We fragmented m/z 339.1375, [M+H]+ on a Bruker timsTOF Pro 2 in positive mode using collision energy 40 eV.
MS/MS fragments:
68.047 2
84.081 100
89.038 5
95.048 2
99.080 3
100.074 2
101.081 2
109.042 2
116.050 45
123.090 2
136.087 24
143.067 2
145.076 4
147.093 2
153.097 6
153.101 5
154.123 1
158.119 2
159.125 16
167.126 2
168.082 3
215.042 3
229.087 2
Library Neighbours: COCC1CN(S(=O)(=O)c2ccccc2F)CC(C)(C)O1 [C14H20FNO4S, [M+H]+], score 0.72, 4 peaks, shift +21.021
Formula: C16H22N2O4S
Precursor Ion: C16H23N2O4S+
Groups: methoxy, nitrile, sulfonamide, benzene ring, morpholine
Smiles: N1(S(=O)(=O)Cc2cccc(C#N)c2)CC(COC)OC(C)(C)C1
